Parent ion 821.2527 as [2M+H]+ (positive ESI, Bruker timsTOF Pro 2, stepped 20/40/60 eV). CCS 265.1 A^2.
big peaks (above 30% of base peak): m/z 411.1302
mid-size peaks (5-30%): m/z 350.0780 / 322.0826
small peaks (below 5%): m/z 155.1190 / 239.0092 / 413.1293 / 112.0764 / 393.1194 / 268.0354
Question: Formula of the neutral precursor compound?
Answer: C18H20F2N4O3S
Question: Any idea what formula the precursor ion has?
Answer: C36H41F4N8O6S2+
Question: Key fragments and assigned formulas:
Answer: 155.1190 C8H15N2O+
Question: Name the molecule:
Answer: 1-{2-[(3,5-difluorophenyl)amino]-1,3-thiazole-4-carbonyl}-N-(2-hydroxyethyl)piperidine-4-carboxamide
Question: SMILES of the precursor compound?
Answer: c1(F)cc(F)cc(Nc2nc(C(=O)N3CCC(C(=O)NCCO)CC3)cs2)c1
